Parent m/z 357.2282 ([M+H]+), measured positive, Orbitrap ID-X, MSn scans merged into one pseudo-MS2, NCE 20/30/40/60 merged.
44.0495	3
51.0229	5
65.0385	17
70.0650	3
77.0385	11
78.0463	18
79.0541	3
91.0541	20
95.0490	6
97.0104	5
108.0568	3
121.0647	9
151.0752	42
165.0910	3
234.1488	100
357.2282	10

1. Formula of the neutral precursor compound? C20H28N4O2
2. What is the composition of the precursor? C20H29N4O2+
3. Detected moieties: methoxy, tertiary amine, benzene ring, piperidine, pyrimidine
4. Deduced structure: COc1cc(CN2CCCC(N(C)c3ncc(C)cn3)C2)cc(OC)c1
